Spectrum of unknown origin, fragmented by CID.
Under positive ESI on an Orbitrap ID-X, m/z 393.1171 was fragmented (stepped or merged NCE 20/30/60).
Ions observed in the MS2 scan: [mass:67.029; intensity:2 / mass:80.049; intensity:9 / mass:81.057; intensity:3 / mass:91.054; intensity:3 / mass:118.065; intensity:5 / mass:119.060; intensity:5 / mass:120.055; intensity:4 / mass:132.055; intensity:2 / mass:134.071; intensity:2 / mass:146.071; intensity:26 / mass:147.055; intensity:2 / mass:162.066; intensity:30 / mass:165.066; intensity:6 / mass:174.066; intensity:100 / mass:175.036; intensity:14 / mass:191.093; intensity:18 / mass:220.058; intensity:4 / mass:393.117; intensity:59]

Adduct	[M+H]+
Formula	C18H15F3N4O3
Smiles	O=C(Cc1ccc(OC(F)(F)F)cc1)N1CCc2nc3cc[nH]n3c(=O)c2C1
Name	7-{2-[4-(trifluoromethoxy)phenyl]acetyl}-5,6,7,8-tetrahydropyrazolo[1,5-a]pyrido[4,3-d]pyrimidin-9(1H)-one
